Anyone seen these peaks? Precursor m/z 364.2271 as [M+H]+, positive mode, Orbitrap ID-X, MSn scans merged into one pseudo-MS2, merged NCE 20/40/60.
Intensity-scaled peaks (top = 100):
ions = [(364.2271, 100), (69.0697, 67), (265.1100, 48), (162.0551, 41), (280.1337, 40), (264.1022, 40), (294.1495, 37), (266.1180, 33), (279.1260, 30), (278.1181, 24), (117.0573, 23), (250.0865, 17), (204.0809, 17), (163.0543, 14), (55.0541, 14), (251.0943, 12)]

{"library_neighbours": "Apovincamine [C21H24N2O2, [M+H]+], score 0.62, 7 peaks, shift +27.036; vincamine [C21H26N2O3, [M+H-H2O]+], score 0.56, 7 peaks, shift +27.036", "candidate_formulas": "C24H29NO2 (0.0 ppm), C16H33N3O4S (+1.8 ppm), C19H30ClN5 (+2.3 ppm); 14 CHNOPSFCl formulas within 5 ppm", "formula": "C24H29NO2", "fragments": "294.1495 C19H20NO2+; 280.1337 C18H18NO2+; 279.1260 C18H17NO2+; 266.1180 C17H16NO2+; 265.1100 C17H15NO2+; 264.1022 C17H14NO2+; 162.0551 C9H8NO2+; 69.0697 C5H9+", "smiles": "Cc1cc2c(cc1C1(c3ccc(C(=O)O)cn3)CC1)C(C)(C)CCC2(C)C"}
